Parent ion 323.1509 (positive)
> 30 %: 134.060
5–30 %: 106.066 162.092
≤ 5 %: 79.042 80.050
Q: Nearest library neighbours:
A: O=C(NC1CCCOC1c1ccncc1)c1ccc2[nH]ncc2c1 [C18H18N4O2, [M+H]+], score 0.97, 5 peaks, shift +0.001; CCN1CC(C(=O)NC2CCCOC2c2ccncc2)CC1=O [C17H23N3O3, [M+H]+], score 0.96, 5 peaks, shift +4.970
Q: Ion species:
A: [M+H]+
Q: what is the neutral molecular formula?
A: C18H18N4O2
Q: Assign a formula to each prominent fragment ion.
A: 162.092 C10H12NO+, 134.060 C8H8NO+, 106.066 C7H8N+
Q: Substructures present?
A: amide, benzene ring, pyridine, pyrazole
Q: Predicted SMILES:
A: O=C(NC1CCCOC1c1ccncc1)c1cccc2[nH]ncc12
Q: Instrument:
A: Bruker timsTOF Pro 2
Q: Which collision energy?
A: 60 eV
Q: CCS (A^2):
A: 178.8
